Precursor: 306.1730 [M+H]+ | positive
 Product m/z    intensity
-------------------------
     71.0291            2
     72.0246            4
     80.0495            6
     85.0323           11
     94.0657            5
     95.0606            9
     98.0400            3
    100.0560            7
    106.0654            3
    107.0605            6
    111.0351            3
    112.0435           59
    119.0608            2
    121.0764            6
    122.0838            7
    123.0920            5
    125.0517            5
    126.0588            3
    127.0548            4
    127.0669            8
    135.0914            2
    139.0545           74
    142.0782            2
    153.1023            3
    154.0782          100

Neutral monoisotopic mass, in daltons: 305.1652. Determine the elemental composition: C15H20FN5O. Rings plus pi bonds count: 8. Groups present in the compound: pyrazole; pyrimidine; aryl fluoride. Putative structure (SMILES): CCc1ncnc(NCC2CCOC2c2ccnn2C)c1F. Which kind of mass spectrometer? Bruker timsTOF Pro 2. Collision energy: 60 eV. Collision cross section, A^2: 165.3.
